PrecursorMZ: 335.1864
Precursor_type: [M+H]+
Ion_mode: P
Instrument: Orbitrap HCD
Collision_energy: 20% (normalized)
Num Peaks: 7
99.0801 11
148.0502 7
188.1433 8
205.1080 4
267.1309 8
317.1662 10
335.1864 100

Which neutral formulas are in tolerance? C20H22N4O (-0.7 ppm), C12H24ClFN8 (-1.6 ppm), C8H25F2N8O2P (-4.5 ppm), C9H24F2N6O5 (+4.5 ppm); 17 CHNOPSFCl formulas within 5 ppm
What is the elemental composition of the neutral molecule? C20H22N4O
Exercise: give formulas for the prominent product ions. 205.1080 C10H13N4O+; 188.1433 C13H18N+; 148.0502 C7H6N3O+
Putative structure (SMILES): c1cccc2c1CC(N(CCC)C(=O)c1ccc3nncn3c1)CC2
